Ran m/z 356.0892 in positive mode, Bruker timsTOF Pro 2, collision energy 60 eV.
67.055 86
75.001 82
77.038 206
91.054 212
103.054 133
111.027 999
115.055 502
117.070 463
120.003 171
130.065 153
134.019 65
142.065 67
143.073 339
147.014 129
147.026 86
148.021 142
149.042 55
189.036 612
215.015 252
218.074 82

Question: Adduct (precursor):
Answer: [M+H]+
Question: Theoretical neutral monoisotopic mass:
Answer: 355.0813
Question: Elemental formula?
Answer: C18H17N3OS2
Question: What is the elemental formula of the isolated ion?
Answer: C18H18N3OS2+
Question: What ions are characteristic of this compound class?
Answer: 77.038 = phenyl
Question: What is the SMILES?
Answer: CC(C(=O)Nc1nnc(C2(c3ccccc3)CC2)s1)c1cccs1
Question: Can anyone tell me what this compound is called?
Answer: N-[5-(1-phenylcyclopropyl)-1,3,4-thiadiazol-2-yl]-2-(thiophen-2-yl)propanamide
